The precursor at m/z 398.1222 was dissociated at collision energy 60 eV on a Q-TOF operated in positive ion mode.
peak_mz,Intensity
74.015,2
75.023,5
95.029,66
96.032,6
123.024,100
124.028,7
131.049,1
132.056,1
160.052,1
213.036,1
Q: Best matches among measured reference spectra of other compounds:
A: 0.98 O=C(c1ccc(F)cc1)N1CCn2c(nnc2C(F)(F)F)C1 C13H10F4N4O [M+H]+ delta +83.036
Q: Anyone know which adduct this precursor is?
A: [M+H]+
Q: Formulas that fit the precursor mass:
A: C22H20FNO3S (+0.3 ppm), C14H21F6NO3S (+0.7 ppm), C16H29Cl2N3S2 (-7.7 ppm), C11H26ClFN3O7P (-8.0 ppm), C12H24N5O6PS (-9.0 ppm); 159 CHNOPSFCl formulas within 10 ppm
Q: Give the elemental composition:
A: C22H20FNO3S
Q: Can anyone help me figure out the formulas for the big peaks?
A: 123.024 C7H4FO+; 95.029 C6H4F+; 75.023 C6H3+
Q: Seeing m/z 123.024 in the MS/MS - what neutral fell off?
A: C15H17NO2S
Q: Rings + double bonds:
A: 13
Q: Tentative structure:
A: COc1cc2c(cc1OC)C(c1cccs1)N(C(=O)c1ccc(F)cc1)CC2
Q: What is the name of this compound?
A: 2-(4-fluorobenzoyl)-6,7-dimethoxy-1-(thiophen-2-yl)-1,2,3,4-tetrahydroisoquinoline
